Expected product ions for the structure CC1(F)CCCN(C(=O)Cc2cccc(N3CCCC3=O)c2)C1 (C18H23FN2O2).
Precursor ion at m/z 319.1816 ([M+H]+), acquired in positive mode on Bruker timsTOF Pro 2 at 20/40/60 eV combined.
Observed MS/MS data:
m/z 91.055|4;98.097|100 (C6H12N+);118.066|4 (C8H8N+);118.103|7 (C6H13FN+);119.074|3 (C5H10FNO+);129.070|3 (C10H9+);130.066|3 (C6H9FNO+);131.073|3 (C9H9N+);146.097|10 (C7H13FNO+);174.092|45;299.176|76 (C18H23N2O2+);319.183|2 (C18H24FN2O2+).
CCS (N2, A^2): 177.0
